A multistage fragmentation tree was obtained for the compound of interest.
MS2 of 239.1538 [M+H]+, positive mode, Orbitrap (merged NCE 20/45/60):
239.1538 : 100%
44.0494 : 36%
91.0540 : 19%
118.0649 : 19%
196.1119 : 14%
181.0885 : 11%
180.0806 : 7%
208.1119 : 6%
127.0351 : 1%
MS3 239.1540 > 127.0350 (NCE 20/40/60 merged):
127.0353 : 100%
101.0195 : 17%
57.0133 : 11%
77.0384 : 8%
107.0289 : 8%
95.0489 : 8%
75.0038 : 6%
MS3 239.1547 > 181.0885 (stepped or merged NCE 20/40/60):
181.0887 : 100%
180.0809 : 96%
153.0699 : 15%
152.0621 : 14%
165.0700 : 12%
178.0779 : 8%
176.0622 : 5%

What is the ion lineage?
C16H19N2+ -(C3H8N)-> C13H11N+
{"formula": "C16H18N2", "smiles": "c1ccc(N)c2c1C(c1ccccc1)CN(C)C2", "name": "Nomifensine"}
